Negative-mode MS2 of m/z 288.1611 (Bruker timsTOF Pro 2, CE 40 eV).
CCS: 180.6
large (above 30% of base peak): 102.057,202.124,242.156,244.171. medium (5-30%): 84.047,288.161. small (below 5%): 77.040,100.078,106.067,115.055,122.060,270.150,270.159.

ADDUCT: [M-H]-
FORMULA: C17H23NO3
RDBE: 7
SMILES: O=C(O)CCCNC(=O)C1CCC(c2ccccc2)CC1
